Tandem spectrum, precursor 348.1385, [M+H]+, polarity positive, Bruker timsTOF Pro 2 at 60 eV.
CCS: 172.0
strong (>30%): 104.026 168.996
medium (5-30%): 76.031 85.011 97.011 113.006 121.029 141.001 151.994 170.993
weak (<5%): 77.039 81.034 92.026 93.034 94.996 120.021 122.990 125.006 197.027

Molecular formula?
C17H21N3O3S
Structure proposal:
CCS(=O)(=O)c1ccccc1C(=O)N1CCCC(n2cccn2)C1
